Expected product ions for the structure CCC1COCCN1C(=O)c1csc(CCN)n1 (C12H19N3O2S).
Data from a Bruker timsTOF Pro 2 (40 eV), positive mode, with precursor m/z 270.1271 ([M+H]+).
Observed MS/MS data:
98.007=22% 110.007=2% 125.018=9% 126.002=100% 127.033=32% 138.001=12% 155.028=29% 169.045=14% 173.039=2%
